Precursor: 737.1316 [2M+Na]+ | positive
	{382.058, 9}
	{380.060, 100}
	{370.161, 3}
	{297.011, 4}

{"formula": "C13H13F2N5O3S", "instrument": "Bruker timsTOF Pro 2", "collision_energy": "20/40/60 eV combined", "ccs": "251.9"}
